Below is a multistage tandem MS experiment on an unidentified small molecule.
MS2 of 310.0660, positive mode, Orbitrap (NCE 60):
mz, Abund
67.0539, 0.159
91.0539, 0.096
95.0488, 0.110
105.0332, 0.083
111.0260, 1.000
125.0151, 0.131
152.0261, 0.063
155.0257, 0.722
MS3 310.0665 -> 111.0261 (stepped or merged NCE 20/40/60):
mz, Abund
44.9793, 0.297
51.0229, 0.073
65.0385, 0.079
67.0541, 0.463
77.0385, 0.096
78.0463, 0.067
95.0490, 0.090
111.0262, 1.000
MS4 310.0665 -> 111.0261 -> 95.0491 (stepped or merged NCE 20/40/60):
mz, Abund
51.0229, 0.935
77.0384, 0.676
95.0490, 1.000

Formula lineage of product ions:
C15H17ClNO2S+ -(C9H10ClNO2)-> C6H7S+
{"adduct": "[M+H]+", "formula": "C15H16ClNO2S", "smiles": "COC(=O)C(NCCc1cccs1)c1ccccc1Cl"}
